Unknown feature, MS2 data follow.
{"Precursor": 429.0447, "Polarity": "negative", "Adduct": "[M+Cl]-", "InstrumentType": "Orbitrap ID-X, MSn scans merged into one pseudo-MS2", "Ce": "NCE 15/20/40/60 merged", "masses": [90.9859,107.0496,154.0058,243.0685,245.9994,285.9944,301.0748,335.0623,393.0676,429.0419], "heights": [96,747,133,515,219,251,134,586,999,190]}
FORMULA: C18H19ClN2O4S
SMILES: Cc1cccc(OCC(=O)Nc2ccc(Cl)c(N3CCCS3(=O)=O)c2)c1
